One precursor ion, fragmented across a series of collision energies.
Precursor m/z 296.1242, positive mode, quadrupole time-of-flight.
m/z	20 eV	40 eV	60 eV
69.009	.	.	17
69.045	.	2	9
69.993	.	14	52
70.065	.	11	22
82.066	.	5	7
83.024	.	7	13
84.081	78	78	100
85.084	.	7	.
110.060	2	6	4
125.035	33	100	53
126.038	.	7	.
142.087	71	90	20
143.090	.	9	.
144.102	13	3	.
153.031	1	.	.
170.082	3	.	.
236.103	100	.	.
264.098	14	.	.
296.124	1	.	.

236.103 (C11H14N3O3+) rules the low-energy spectrum, and 84.081 (C5H10N+) rules the high-energy one.
- Precursor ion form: [M+H]+
- Base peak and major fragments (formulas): 264.098 C12H14N3O4+; 236.103 C11H14N3O3+; 144.102 C7H14NO2+; 142.087 C7H12NO2+; 125.035 C5H5N2O2+; 84.081 C5H10N+; 83.024 C3H3N2O+; 70.065 C4H8N+
- State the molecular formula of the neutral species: C13H17N3O5
- Connectivity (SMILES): COC(=O)C1CCCCN1C(=O)C(=O)Nc1cc(C)on1
